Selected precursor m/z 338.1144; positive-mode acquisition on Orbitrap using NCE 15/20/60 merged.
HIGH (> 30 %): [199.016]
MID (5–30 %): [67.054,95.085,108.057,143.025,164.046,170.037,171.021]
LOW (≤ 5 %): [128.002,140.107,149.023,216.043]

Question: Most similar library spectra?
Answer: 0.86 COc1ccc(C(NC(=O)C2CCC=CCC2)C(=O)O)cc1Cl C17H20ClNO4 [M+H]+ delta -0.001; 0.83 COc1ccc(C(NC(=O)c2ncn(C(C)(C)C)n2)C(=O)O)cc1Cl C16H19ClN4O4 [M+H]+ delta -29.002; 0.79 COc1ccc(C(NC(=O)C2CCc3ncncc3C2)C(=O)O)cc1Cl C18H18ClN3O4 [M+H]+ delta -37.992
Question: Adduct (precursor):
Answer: [M+H]+
Question: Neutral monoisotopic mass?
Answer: 337.1081
Question: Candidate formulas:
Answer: C18H21ClFNS (+1.2 ppm), C17H20ClNO4 (-2.9 ppm), C9H22Cl2FN5O3 (-3.7 ppm), C10H20ClN7O2S (-4.9 ppm); 32 CHNOPSFCl formulas within 5 ppm
Question: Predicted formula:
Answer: C17H20ClNO4
Question: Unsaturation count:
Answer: 8
Question: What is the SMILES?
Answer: COc1ccc(C(NC(=O)CC2=CCCCC2)C(=O)O)cc1Cl
